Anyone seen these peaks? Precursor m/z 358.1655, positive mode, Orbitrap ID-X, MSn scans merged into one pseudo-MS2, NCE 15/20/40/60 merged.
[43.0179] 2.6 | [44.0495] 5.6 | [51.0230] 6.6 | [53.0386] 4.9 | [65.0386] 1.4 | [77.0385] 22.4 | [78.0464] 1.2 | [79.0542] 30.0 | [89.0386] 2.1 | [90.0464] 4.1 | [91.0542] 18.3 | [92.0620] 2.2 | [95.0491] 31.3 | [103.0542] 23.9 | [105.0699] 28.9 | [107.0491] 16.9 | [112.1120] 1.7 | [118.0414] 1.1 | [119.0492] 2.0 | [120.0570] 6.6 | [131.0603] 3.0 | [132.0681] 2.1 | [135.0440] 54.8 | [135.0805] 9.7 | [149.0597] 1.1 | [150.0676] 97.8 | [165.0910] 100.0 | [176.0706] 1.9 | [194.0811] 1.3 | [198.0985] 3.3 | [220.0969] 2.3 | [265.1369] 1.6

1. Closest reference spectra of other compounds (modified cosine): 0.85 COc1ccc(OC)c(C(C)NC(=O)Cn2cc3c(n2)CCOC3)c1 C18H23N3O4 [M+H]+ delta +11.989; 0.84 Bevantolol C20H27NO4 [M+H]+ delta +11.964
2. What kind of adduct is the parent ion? [M+H]+
3. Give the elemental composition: C20H23NO5
4. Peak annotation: 165.0910 C10H13O2+, 150.0676 C9H10O2+, 135.0440 C8H7O2+
5. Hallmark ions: 91.0542 = benzyl/tropylium; 77.0385 = phenyl
6. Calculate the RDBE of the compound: 10
7. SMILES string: COc1ccc(OC)c(C(C)NC(=O)CCc2ccc(C(=O)O)cc2)c1
